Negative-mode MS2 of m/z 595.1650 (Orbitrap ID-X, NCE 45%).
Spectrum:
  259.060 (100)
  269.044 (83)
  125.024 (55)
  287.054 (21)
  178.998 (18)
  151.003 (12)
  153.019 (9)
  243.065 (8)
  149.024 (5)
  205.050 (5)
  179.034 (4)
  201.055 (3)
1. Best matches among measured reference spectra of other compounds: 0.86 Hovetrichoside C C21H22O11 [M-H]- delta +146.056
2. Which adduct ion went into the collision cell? [M-H]-
3. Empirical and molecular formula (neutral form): C27H32O15
4. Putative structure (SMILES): CC1OC(OCC2OC(Oc3cc(O)cc4c3C(=O)C(O)(Cc3ccc(O)cc3)O4)C(O)C(O)C2O)C(O)C(O)C1O
